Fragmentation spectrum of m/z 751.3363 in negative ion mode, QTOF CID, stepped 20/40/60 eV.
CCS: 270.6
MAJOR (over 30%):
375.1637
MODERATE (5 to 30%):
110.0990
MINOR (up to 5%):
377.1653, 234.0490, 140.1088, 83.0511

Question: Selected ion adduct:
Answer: [2M-H]-
Question: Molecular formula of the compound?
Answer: C19H22F2N4O2
Question: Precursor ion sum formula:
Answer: C38H43F4N8O4-
Question: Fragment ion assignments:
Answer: 375.1637 C19H21F2N4O2-; 140.1088 C8H14NO-; 110.0990 C7H12N-
Question: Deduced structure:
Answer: Cn1nc(-c2ccc(F)cc2F)cc1NC(=O)N1CCOCC2(CCC2)C1
